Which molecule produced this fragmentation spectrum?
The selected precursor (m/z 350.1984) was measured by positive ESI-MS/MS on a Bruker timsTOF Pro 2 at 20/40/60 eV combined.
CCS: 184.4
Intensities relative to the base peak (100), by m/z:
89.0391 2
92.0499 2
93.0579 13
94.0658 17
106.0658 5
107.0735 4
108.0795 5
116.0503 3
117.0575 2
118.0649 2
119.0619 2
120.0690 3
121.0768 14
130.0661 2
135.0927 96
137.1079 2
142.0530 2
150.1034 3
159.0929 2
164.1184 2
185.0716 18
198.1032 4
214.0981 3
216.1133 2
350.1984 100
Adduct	[M+H]+
Formula	C20H23N5O
Rdbe	12
Groups	amide, aniline nitrogen, benzene ring, pyridine, pyrazole
Smiles	c1(C(=O)N(C)Cc2ccc(N(C)C)nc2)cc(C)n(-c2ccccc2)n1
